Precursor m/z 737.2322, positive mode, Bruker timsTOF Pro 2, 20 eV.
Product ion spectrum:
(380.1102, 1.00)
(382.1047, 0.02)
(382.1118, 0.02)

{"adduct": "[2M+Na]+", "formula": "C17H21F2NO3S", "fragments": "380.1102 C17H21F2NNaO3S+"}
